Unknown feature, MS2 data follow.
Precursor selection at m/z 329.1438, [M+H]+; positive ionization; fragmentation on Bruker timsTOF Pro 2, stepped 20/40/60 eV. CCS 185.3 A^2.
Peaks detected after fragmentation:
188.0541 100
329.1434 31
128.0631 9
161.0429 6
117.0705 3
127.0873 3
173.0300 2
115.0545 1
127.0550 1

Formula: C17H20N4OS
Smiles: Cc1ncsc1-c1ccc(CN2CC(N3CCNC3=O)C2)cc1
